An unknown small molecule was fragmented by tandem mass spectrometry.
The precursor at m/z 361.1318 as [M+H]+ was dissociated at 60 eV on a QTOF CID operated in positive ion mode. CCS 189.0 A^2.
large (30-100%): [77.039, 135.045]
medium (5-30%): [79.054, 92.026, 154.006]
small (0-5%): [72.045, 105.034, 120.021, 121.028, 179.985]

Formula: C19H21ClN2O3
Smiles: c1c(NC(=O)c2ccccc2OC)ccc(C(=O)N(CC)CC)c1Cl
